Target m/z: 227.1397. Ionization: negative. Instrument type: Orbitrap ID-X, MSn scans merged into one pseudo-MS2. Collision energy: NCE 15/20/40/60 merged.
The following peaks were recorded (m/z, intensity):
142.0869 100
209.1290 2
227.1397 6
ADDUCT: [M-H]-
FORMULA: C11H20N2O3
PRECURSOR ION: C11H19N2O3-
SMILES: CC(C)NC(=O)NC1(C(=O)O)CCCCC1
